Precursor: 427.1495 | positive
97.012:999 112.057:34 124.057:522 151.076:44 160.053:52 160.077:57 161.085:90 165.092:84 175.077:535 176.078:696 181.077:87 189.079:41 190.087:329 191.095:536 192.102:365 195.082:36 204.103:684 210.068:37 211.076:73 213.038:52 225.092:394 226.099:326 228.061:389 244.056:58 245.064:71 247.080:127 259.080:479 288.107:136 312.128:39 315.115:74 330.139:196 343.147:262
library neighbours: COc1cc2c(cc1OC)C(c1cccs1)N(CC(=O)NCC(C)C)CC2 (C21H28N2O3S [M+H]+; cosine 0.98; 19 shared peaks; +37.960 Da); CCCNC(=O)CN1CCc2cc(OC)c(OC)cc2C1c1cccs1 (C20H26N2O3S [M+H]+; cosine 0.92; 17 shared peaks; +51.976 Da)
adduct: [M+H]+
formula: C23H23FN2O3S
fragments: 315.115 C17H16FN2O3+; 192.102 C11H14NO2+; 189.079 C11H11NO2+; 151.076 C9H11O2+; 124.057 C7H7FN+; 112.057 C6H7FN+
smiles: COc1cc2c(cc1OC)C(c1cccs1)N(CC(=O)Nc1ccccc1F)CC2
instrument: Bruker timsTOF Pro 2
collision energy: 40 eV
ccs: 203.7
